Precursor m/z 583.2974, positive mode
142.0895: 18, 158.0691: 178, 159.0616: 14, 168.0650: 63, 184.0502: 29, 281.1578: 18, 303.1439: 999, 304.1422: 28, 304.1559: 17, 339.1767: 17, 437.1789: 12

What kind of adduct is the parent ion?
[2M+Na]+
Best-fit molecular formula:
C13H20N4O3
What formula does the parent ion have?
C26H40N8NaO6+
Which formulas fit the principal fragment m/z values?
303.1439 C13H20N4NaO3+; 158.0691 C7H9N3Na+
SMILES:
CC(CO)(CO)CNC(=O)Nc1ccc(C2CC2)nn1
Instrument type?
Bruker timsTOF Pro 2
Collision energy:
stepped 20/40/60 eV
Collision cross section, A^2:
254.6
